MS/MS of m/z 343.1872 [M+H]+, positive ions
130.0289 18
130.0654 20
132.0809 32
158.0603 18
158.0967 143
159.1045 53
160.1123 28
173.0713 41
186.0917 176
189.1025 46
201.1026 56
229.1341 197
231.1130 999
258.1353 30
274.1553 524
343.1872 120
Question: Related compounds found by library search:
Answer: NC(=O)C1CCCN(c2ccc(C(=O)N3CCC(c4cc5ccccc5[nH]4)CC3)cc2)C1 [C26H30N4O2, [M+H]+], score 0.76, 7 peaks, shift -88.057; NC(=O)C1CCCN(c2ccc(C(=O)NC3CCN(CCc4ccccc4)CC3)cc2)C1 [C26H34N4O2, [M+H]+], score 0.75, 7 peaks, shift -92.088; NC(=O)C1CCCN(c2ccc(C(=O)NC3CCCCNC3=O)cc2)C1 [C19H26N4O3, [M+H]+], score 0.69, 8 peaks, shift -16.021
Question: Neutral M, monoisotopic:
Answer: 342.1804
Question: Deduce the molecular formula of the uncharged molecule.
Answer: C17H22N6O2
Question: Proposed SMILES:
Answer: NC(=O)C1CCCN(c2ccc(C(=O)NCCn3cncn3)cc2)C1
Question: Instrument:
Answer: Orbitrap ID-X
Question: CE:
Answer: merged NCE 15/20/60
